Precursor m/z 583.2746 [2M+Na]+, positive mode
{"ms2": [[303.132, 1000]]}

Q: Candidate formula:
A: C14H20N2O4
Q: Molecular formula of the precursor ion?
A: C28H40N4NaO8+
Q: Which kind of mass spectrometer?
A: Bruker timsTOF Pro 2
Q: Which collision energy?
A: 20 eV
Q: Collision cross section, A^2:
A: 232.6
